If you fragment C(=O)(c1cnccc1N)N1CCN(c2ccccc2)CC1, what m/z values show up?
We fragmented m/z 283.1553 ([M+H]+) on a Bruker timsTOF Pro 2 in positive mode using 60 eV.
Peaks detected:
66.034 29 C4H4N+
77.039 58 C6H5+
78.034 999 C5H4N+
91.054 31 C7H7+
93.045 170 C5H5N2+
95.060 51 C5H7N2+
103.054 31 C8H7+
118.065 74 C8H8N+
120.081 194 C8H10N+
121.040 283 C6H5N2O+
123.056 44 C6H7N2O+
147.056 27 C8H7N2O+
